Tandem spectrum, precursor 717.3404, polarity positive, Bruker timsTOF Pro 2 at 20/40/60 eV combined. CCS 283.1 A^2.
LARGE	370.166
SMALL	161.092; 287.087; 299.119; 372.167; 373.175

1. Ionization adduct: [2M+Na]+
2. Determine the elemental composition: C17H22FN5O2
